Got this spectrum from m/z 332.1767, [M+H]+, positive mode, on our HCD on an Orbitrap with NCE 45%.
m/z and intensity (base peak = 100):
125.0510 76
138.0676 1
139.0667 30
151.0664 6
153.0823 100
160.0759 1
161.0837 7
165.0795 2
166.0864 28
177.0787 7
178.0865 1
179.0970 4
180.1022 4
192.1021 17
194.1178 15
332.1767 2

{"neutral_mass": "331.1696", "candidate_formulas": "C18H22FN3O2 (-0.5 ppm), C15H23F2N3O3 (-4.0 ppm), C13H25N5O3S (+4.9 ppm); 17 CHNOPSFCl formulas within 5 ppm", "formula": "C18H22FN3O2", "precursor_ion": "C18H23FN3O2+", "smiles": "C1CCN(c2cccc(F)n2)CCN1c1cc(OC)cc(OC)c1"}
